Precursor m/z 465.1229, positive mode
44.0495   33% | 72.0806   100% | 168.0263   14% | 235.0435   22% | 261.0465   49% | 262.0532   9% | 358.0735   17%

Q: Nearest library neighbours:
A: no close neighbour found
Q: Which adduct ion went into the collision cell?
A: [M+H]+
Q: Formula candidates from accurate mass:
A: C20H22Cl2F4N4 (-0.3 ppm), C18H18ClF5N6O (+1.2 ppm), C20H27ClFO7P (-2.3 ppm), C13H21FN10O4S2 (-3.5 ppm), C19H28O9S2 (-4.0 ppm); 187 CHNOPSFCl formulas within 5 ppm
Q: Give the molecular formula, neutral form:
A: C18H18ClF5N6O
Q: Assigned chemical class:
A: Diazines / Pyrimidines and pyrimidine derivatives
Q: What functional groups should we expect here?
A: secondary amine, benzene ring, pyrimidine, trifluoromethyl, aryl fluoride, aryl chloride
Q: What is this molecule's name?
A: Cevipabulin
Q: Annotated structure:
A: CNCCCOc1cc(F)c(-c2c(Cl)nc3ncnn3c2NC(C)C(F)(F)F)c(F)c1
Q: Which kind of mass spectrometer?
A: Orbitrap ID-X
Q: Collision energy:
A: 60% (normalized)
